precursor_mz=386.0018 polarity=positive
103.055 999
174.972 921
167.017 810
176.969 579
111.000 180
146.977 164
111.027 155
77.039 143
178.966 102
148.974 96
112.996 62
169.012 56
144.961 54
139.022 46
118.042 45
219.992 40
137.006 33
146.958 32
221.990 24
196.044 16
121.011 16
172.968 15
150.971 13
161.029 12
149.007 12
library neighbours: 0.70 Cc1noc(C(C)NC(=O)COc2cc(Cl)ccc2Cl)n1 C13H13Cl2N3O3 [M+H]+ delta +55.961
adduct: [M+H]+
neutral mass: 384.9942
formula: C16H13Cl2NO4S
precursor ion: C16H14Cl2NO4S+
fragments: 174.972 C7H5Cl2O+; 167.017 C8H7O2S+; 146.977 C6H5Cl2+; 144.961 C6H3Cl2+; 111.027 C6H7S+; 111.000 C6H4Cl+; 103.055 C8H7+; 77.039 C6H5+
diagnostic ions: 77.039 = phenyl
smiles: O=C(COc1ccc(Cl)cc1Cl)NC1CS(=O)(=O)c2ccccc21
instrument: Bruker timsTOF Pro 2
collision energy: 40 eV
ccs: 182.1
